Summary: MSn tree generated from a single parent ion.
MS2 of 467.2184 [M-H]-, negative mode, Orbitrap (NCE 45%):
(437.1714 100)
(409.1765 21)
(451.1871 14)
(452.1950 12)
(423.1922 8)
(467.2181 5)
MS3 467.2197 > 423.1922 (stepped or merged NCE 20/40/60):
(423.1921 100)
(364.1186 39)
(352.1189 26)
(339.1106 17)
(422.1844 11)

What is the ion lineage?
C27H27N6O2- -(C2H4O)-> C25H23N6O-
- What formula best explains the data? C27H28N6O2
- Canonical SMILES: c1cc(-c2nc3ccc(N4CCN(C)CC4)cc3[nH]2)cc2[nH]c(-c3ccc(OC)c(OC)c3)nc12
